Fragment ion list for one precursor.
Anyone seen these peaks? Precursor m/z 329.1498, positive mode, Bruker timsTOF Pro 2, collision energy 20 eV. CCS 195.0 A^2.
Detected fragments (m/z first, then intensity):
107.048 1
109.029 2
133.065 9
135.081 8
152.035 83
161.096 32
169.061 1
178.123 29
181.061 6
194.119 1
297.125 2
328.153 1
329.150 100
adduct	[M+H]+
neutral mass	328.1423
precursor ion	C18H21N2O4+
fragments	181.061 C8H9N2O3+; 178.123 C11H16NO+; 161.096 C11H13O+; 152.035 C7H6NO3+; 135.081 C9H11O+; 133.065 C9H9O+
formula	C18H20N2O4
rdbe	10
groups	amide, methoxy, benzene ring, pyridine
smiles	CCOc1ccc(C2CC2NC(=O)c2c[nH]c(=O)cc2OC)cc1
name	N-[(1R,2S)-2-(4-ethoxyphenyl)cyclopropyl]-4-methoxy-6-oxo-1,6-dihydropyridine-3-carboxamide
